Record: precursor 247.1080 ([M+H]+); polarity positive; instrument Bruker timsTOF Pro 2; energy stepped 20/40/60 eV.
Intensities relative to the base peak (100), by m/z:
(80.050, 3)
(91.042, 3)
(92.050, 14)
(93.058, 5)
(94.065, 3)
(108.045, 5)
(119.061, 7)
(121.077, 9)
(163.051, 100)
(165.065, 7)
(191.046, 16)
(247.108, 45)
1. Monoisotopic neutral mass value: 246.1004
2. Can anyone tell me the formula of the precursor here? C13H15N2O3+
3. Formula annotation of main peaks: 191.046 C9H7N2O3+, 165.065 C8H9N2O2+, 163.051 C8H7N2O2+, 121.077 C7H9N2+, 92.050 C6H6N+
4. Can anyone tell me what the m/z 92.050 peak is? C6H6N+
5. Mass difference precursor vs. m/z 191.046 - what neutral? C4H8
6. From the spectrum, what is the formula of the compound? C13H14N2O3
7. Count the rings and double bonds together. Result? 8
8. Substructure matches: amide, benzene ring
9. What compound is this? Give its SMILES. C=CCCC(=O)Nc1ccc2c(c1)oc(=O)n2C
